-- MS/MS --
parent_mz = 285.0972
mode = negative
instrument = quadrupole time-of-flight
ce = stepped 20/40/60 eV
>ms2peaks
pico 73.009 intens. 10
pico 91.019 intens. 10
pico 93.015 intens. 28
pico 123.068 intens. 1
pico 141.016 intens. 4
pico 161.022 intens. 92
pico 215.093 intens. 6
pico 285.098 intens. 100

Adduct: [M-H]-
Formula: C12H13F3N4O
Rdbe: 7
Groups: aniline nitrogen, benzene ring, aryl fluoride
Smiles: c1(CNc2nc(C)nn2C)ccc(OC(F)F)c(F)c1
